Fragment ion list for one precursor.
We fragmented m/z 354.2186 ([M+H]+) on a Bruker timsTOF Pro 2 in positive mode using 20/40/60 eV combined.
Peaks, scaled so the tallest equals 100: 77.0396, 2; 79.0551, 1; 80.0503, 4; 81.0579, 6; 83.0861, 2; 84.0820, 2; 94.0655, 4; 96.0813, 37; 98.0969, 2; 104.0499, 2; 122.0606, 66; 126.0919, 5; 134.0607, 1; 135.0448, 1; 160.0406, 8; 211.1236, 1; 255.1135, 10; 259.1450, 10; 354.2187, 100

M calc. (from [M+H]+): 354.2186 - 1.0073 = 353.2113 Da
Tolerance 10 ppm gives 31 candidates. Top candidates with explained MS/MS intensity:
C21H27N3O2 +2.8 ppm, 100%
C16H28ClN7 +5.2 ppm, 91%
C14H24FN9O +7.2 ppm, 93%
C21H27N3O2 accounts for m/z 160.0406 as C9H6NO2+, something the runner-up C14H24FN9O cannot do.
Chosen: C21H27N3O2. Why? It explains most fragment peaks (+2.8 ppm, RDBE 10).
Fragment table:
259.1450 C15H19N2O2+, loss of C6H9N
255.1135 C15H15N2O2+, loss of C6H13N
160.0406 C9H6NO2+, loss of C12H22N2
126.0919 C7H12NO+, loss of C14H16N2O
122.0606 C7H8NO+, loss of C14H20N2O
96.0813 C6H10N+, loss of C15H18N2O2
81.0579 C5H7N+, loss of C16H21N2O2
Fragment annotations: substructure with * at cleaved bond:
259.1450 *C(=O)Nc1ccc(C(=O)N2CCCC(C)C2)cc1C
255.1135 *C(=O)c1ccc(NC(=O)c2ccc(C)n2C)c(C)c1
160.0406 *C(=O)Nc1ccc(C(*)=O)cc1C
126.0919 *C(=O)N1CCCC(C)C1
The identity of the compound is Cc1cc(C(=O)N2CCCC(C)C2)ccc1NC(=O)c1ccc(C)n1C, formula C21H27N3O2.
